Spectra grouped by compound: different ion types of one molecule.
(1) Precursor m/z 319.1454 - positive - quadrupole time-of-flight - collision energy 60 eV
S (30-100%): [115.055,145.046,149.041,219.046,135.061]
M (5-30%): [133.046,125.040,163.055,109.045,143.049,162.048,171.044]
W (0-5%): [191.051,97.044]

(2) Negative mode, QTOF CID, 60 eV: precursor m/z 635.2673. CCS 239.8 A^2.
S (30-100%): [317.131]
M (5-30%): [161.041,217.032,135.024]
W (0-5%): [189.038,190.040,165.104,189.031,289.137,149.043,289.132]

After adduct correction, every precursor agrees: 318.1381 from 319.1454 as [M+H]+; 318.1373 from 635.2673 as [2M-H]-.
formula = C17H19FN2O3
fragments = from the [2M-H]- precursor, 317.131 C17H18FN2O3-; 161.041 C10H6FO-
smiles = NC1CCCN(C(=O)c2ccc(COc3ccc(F)cc3)o2)C1
